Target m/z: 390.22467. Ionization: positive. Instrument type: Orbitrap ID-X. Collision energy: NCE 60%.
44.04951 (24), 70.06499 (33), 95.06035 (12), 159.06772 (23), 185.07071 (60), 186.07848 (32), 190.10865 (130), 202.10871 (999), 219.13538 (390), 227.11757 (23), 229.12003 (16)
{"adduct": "[M+H]+", "formula": "C18H27N7O3", "fragments": "219.13538 C10H15N6+, 202.10871 C10H12N5+, 190.10865 C9H12N5+, 70.06499 C4H8N+", "rdbe": "9", "groups": "amide, carbamate, pyrrolidine", "smiles": "CC(NC(=O)OC(C)(C)C)C(=O)NCc1nnc2ccc(N3CCCC3)nn12"}
